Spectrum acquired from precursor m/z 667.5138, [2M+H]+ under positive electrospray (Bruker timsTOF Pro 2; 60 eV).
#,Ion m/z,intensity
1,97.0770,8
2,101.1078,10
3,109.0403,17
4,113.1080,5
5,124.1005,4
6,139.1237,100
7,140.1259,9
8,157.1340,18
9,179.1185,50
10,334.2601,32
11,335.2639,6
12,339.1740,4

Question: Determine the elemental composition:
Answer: C18H31N5O
Question: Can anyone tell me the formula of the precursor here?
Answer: C36H63N10O2+
Question: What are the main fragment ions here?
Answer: 334.2601 C18H32N5O+; 179.1185 C10H15N2O+; 139.1237 C8H15N2+; 124.1005 C7H12N2+; 113.1080 C6H13N2+; 109.0403 C5H5N2O+; 101.1078 C5H13N2+; 97.0770 C5H9N2+
Question: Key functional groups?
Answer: amide, tertiary amine, piperazine, pyrazole
Question: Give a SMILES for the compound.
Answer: CCC(CC)n1ncc(C(=O)N2CC(N3CCN(C)CC3)C2)c1C
